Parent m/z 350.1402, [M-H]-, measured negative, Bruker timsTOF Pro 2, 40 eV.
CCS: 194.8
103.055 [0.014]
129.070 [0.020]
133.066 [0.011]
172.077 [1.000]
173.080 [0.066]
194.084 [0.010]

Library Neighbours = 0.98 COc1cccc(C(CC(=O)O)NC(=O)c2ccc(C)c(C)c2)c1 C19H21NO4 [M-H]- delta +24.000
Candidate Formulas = C21H21NO4 (+1.2 ppm), C15H22N5O3P (+4.1 ppm), C15H30NO2PS2 (+5.5 ppm), C8H21ClF3N9O (-9.9 ppm); 58 CHNOPSFCl formulas within 10 ppm
Formula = C21H21NO4
Fragments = 172.077 C11H10NO-
Rdbe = 12
Smiles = COc1cccc(C(CC(=O)O)NC(=O)C2C3Cc4ccccc4C32)c1
